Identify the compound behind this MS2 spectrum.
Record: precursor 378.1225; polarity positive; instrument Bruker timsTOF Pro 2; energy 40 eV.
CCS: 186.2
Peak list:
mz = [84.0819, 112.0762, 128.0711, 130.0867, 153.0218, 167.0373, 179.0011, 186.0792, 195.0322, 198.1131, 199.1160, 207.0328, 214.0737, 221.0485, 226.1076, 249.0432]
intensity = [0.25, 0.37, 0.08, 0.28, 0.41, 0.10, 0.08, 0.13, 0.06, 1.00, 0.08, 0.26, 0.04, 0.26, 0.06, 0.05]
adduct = [M+H]+
formula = C18H20ClN3O4
smiles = O=C(O)C1CCCN(C(=O)CCCc2nc(-c3ccc(Cl)cc3)no2)C1
